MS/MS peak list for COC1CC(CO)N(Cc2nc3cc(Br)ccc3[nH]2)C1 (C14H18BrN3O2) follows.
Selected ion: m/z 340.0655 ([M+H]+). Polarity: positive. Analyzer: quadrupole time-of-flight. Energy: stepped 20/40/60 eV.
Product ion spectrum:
# abundant, over 30%
144.1023
# less abundant, 5 to 30%
86.0605 132.1021 196.9709 340.0661
# low abundance, up to 5%
82.0653 84.0811 112.0758 118.0530 208.9706
